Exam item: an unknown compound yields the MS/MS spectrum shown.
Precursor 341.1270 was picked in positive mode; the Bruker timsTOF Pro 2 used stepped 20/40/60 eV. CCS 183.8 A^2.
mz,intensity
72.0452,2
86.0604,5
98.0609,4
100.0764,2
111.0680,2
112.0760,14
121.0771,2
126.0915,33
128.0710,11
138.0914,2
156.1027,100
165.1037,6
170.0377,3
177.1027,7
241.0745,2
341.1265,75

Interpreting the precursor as [M+H]+ gives M = 341.1270 - 1.0073, i.e. 340.1197 Da.
72 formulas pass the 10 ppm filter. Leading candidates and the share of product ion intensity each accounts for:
C9H21ClN8O2S +0.2 ppm, 100%
C16H21ClN2O4 +2.2 ppm, 100%
C15H21N2O5P +2.7 ppm, 100%
C14H17FN4O5 +4.2 ppm, 100%
C10H16N10O2S +5.5 ppm, 100%
Tie-break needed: C16H21ClN2O4 = C15H21N2O5P on fragment coverage. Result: C16H21ClN2O4 (+2.2 ppm, RDBE 7).
What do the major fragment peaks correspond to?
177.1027 C10H13N2O+, loss of C6H9ClO3
156.1027 C8H14NO2+, loss of C8H8ClNO2
128.0710 C6H10NO2+, loss of C10H12ClNO2
126.0915 C7H12NO+, loss of C9H10ClNO3
112.0760 C6H10NO+, loss of C10H12ClNO3
Best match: rac-2-[(4aR,8aR)-octahydropyrano[3,4-b][1,4]oxazin-1-yl]-N-(3-chloro-4-methoxyphenyl)acetamide (C16H21ClN2O4), SMILES COc1ccc(NC(=O)CN2CCOC3COCCC32)cc1Cl
